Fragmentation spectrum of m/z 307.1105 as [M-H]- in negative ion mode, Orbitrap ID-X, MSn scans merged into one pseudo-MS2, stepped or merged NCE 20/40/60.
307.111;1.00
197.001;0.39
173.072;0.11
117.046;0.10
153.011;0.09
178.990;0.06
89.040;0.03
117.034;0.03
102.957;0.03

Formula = C17H21ClO3
Groups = ester, phenol, benzene ring, aryl chloride
Smiles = O=C(C=Cc1ccc(Cl)c(O)c1)OCCC1CCCCC1
